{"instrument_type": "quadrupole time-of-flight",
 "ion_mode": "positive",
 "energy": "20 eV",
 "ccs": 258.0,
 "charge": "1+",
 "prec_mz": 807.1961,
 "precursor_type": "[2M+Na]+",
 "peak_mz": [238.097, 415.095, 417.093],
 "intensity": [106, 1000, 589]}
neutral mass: 392.1040
formula: C21H17ClN4O2
rdbe: 15
